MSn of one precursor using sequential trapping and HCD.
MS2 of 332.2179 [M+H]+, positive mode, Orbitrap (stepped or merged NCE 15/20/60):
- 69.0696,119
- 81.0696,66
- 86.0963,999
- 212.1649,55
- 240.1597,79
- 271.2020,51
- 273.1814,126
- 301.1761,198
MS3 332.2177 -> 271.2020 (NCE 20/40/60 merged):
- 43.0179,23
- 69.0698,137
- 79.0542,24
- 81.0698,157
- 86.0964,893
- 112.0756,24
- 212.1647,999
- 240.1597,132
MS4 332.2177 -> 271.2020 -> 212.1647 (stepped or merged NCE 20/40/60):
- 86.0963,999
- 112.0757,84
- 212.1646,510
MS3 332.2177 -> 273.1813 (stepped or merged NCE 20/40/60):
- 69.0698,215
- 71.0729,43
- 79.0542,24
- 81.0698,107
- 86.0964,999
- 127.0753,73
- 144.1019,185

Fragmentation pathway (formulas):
C15H30N3O5+ -(CH3NO2)-> C14H27N2O3+ -(C2H5NO)-> C12H22NO2+
C15H30N3O5+ -(C2H5NO)-> C13H25N2O4+
Q: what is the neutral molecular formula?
C15H29N3O5
Molecule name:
Marimastat
Elucidated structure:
CC(C)CC(C(=O)NC(C(=O)NC)C(C)(C)C)C(O)C(=O)NO
